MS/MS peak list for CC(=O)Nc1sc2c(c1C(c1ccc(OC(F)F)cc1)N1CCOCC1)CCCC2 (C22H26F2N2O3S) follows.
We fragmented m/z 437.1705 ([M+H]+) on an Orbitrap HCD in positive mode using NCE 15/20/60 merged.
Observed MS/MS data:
strong (>30%): 350.1022 [C18H18F2NO2S+] 308.0920 [C16H16F2NOS+]
medium (5-30%): 240.0846
weak (<5%): 212.0534 281.0811 198.0376 164.0532 [C9H10NS+] 239.0341
